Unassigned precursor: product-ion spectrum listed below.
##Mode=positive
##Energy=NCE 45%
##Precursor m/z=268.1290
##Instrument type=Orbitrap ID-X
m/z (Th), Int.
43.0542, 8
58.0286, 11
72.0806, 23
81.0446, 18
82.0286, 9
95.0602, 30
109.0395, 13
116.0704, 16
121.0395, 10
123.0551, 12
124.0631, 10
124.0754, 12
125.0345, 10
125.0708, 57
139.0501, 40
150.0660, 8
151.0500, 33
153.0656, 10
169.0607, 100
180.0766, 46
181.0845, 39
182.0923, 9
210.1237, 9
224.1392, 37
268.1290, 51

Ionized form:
[M+H]+
So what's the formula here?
C12H17N3O4
Candidate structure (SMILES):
CCCN(CC(=O)O)C(=O)c1cnc2n1CCOC2
